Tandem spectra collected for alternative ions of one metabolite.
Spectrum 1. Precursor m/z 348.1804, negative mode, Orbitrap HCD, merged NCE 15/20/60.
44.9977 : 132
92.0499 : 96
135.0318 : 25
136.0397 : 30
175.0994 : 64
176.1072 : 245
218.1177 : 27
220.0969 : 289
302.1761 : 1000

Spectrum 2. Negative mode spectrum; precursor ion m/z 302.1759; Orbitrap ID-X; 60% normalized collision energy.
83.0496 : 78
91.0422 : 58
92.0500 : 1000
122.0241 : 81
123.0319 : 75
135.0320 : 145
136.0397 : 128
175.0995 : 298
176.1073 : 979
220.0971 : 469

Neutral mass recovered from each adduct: 303.1822 from 348.1804 as [M+HCOO]-, 303.1832 from 302.1759 as [M-H]-.
1. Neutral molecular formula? C18H25NO3
2. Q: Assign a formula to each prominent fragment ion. from the [M+HCOO]- precursor, 302.1761 C18H24NO3-; 220.0969 C12H14NO3-; 176.1072 C11H14NO-; 92.0499 C6H6N-; 44.9977 CHO2-
3. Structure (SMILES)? C(CCC)C(=O)Nc1ccc(C(=O)OC2CCCCC2)cc1
